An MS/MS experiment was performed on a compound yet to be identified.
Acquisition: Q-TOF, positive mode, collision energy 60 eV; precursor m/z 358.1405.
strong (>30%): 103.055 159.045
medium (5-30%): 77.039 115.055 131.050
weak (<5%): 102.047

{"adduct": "[M+H]+", "formula": "C18H19N3O5", "smiles": "COCc1nc(C2COCCN2C(=O)c2oc3ccccc3c2C)no1"}
